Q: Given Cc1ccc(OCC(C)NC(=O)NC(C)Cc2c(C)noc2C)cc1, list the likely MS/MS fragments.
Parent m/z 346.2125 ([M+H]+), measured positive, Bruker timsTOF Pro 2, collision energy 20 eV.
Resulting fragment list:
strong (>30%): 166.1232 [C10H16NO+]
medium (5-30%): 138.0920 [C8H12NO+] 149.0971 [C10H13O+] 155.1187 [C8H15N2O+] 238.1558 [C12H20N3O2+] 346.2142 [C19H28N3O3+]
weak (<5%): 181.0981 [C9H13N2O2+]
Ion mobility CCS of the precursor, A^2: 182.5
